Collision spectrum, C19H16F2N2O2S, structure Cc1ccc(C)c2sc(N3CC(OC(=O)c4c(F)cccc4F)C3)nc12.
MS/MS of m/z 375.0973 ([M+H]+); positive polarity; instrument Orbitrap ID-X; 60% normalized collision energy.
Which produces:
#mass | height | annotation
44.9791 | 2.8 | 
137.0414 | 8.9 | 
141.0141 | 24.2 | C7H3F2O+
144.0804 | 2.1 | 
158.0961 | 3.2 | 
162.0367 | 9.3 | C9H8NS+
163.0447 | 2.7 | C9H9NS+
164.0524 | 9.7 | C9H10NS+
175.0446 | 2.7 | C10H9NS+
176.0525 | 4.6 | C10H10NS+
177.0603 | 38.2 | 
178.0556 | 8.2 | C9H10N2S+
184.0991 | 3.8 | 
189.0476 | 2.3 | C10H9N2S+
190.0681 | 50.2 | C11H12NS+
191.0633 | 6.5 | C10H11N2S+
200.0524 | 5.9 | C12H10NS+
201.0478 | 2.6 | C11H9N2S+
202.0555 | 7.2 | C11H10N2S+
217.0791 | 100.0 | C12H13N2S+
